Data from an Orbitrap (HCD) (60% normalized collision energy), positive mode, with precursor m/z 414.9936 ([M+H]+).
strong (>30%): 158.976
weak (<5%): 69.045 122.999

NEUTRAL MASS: 413.9860
FORMULA: C18H14Cl4N2O
NAME: Miconazole
SMILES: Clc1ccc(COC(Cn2ccnc2)c2ccc(Cl)cc2Cl)c(Cl)c1
